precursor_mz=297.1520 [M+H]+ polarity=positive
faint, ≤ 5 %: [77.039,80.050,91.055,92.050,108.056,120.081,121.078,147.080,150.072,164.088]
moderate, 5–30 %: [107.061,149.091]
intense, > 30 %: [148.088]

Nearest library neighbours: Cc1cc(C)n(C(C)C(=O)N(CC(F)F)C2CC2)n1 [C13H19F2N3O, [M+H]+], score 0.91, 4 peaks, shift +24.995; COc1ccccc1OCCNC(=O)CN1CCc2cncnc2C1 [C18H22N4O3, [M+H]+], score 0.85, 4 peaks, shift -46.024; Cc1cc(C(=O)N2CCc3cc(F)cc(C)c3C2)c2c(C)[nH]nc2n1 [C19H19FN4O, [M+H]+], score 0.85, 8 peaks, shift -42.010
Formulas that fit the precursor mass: C16H22ClFN2 (-2.8 ppm), C17H17FN4 (+3.4 ppm), C9H16N10O2 (-3.5 ppm), C14H21FN4S (-8.0 ppm); 26 CHNOPSFCl formulas within 10 ppm
Assigned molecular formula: C17H17FN4
MS2 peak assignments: 148.088 C8H10N3+; 147.080 C8H9N3+
Equivalents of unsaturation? 11
SMILES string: Cc1n[nH]c2ncc(CN3CCCc4ccc(F)cc43)cc12
Instrument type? Bruker timsTOF Pro 2
Which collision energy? 40 eV
CCS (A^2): 173.1
